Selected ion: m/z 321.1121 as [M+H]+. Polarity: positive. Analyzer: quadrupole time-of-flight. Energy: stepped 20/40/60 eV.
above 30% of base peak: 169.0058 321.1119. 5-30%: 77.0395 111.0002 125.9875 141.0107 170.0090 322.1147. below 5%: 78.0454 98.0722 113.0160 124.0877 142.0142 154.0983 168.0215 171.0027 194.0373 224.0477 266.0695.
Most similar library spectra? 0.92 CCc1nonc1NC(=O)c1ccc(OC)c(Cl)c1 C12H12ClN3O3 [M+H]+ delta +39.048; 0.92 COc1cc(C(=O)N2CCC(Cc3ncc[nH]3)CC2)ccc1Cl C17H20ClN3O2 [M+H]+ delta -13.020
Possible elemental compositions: C10H14F2N6O4 (+1.1 ppm), C15H17ClN4O2 (+2.6 ppm), C15H25ClOS2 (+4.0 ppm); 70 CHNOPSFCl formulas within 10 ppm
So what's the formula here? C15H17ClN4O2
Any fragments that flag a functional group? 77.0395 = phenyl
Molecular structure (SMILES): c1(C)nc(C)nn1C1CN(C(=O)c2ccc(Cl)c(OC)c2)C1
